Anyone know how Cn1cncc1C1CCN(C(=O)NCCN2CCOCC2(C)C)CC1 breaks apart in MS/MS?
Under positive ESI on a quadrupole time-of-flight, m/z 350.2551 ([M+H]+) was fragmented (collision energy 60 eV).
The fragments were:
(164.082, 100) = C8H10N3O+
(192.114, 77) = C10H14N3O+
(149.108, 59) = C9H13N2+
(235.156, 59) = C12H19N4O+
(99.056, 58) = C4H7N2O+
(95.061, 56) = C5H7N2+
(121.076, 52) = C7H9N2+
(174.103, 45) = C10H12N3+
